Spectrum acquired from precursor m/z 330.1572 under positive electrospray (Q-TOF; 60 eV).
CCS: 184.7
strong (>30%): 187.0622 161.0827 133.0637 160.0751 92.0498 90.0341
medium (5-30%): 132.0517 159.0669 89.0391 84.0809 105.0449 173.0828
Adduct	[M+H]+
Formula	C16H19N5O3
Smiles	COC(=O)N1CCCC(C(=O)Nc2cccc(-n3cnnc3)c2)C1
